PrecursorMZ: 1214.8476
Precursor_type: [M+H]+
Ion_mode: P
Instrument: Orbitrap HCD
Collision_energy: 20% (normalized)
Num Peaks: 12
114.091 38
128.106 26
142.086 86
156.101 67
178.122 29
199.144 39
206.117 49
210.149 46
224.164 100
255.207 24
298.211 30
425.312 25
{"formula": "C63H111N11O12", "class": "Peptoid-peptide hybrids", "name": "Voclosporin", "smiles": "C=CC=CCC(C)C(O)C1C(=O)NC(CC)C(=O)N(C)CC(=O)N(C)C(CC(C)C)C(=O)NC(C(C)C)C(=O)N(C)C(CC(C)C)C(=O)NC(C)C(=O)NC(C)C(=O)N(C)C(CC(C)C)C(=O)N(C)C(CC(C)C)C(=O)N(C)C(C(C)C)C(=O)N1C"}
